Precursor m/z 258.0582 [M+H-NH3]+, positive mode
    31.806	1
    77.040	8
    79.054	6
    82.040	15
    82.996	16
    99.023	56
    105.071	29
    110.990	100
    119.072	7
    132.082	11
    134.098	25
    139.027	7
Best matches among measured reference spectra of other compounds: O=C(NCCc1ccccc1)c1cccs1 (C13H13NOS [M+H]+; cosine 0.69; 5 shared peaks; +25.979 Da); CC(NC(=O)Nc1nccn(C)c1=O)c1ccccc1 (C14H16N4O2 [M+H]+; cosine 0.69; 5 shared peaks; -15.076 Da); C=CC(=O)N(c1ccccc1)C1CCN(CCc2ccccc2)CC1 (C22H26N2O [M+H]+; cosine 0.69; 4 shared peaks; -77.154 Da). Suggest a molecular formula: C14H14N2O2S. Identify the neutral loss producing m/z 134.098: C5O2S. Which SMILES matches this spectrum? NC(=O)C(Cc1ccccc1)NC(=O)c1cccs1. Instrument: Bruker timsTOF Pro 2. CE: 60 eV. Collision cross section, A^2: 159.0.
